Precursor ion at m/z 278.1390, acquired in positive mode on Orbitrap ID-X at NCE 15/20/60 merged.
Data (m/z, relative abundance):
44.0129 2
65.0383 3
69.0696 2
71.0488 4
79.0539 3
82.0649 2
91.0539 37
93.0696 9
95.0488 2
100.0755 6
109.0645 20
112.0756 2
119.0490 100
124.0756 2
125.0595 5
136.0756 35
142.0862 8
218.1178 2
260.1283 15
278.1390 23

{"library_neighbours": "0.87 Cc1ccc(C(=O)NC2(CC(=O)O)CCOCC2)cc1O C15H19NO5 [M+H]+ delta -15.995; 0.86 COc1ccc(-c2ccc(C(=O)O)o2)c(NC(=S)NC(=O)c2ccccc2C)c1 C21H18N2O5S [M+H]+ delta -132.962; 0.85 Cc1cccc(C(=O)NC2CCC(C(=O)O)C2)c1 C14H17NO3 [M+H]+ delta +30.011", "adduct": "[M+H]+", "candidate_formulas": "C15H19NO4 (+1.1 ppm), C12H20FNO5 (-3.0 ppm), C16H15N5 (-3.7 ppm), C9H20N5O3P (+4.9 ppm); 8 CHNOPSFCl formulas within 5 ppm", "formula": "C15H19NO4", "fragments": "260.1283 C15H18NO3+; 136.0756 C8H10NO+; 119.0490 C8H7O+; 109.0645 C7H9O+; 91.0539 C7H7+", "neutral_losses": "H2O (water) to 260.1283", "rdbe": "7", "groups": "carboxylic acid; amide; benzene ring", "smiles": "Cc1ccc(C(=O)NC2(CC(=O)O)CCOCC2)cc1"}
